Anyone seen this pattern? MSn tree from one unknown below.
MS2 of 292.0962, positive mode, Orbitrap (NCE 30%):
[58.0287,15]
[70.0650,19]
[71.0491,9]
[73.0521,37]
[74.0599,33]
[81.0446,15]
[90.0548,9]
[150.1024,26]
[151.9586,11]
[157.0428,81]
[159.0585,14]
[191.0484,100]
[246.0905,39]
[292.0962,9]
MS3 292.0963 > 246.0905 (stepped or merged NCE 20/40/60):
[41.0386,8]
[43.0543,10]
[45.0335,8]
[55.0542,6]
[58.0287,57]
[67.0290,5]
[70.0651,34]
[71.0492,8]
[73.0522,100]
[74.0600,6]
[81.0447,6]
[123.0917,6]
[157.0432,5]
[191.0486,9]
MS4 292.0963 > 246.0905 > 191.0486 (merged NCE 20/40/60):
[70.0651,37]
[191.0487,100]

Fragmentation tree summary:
C10H18N3O5S+ -(CH2O2)-> C9H16N3O3S+ -(C3H5N)-> C6H11N2O3S+
Ionization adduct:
[M+H]+
What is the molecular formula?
C10H17N3O5S
SMILES:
COCC(NS(=O)(=O)c1cnc(C(C)C)[nH]1)C(=O)O
